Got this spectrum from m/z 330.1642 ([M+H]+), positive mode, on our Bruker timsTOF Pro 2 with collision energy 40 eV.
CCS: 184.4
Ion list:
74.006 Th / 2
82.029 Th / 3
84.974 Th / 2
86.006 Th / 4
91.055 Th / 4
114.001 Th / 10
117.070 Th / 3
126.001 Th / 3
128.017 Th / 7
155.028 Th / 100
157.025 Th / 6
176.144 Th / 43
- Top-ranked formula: C18H23N3OS
- Top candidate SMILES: CNc1snc(C)c1C(=O)N1CCC(Cc2ccccc2)CC1
